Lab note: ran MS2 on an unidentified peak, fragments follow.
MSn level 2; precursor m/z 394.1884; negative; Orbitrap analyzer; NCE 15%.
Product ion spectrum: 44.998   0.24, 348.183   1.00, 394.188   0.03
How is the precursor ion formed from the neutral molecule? [M+HCOO]-. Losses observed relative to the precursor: CH2O2 (formic acid from the adduct) to 348.183. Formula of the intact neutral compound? C20H23N5O. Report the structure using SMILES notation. CCC(C(=O)NCCNc1ccc(-n2cccc2)nn1)c1ccccc1.
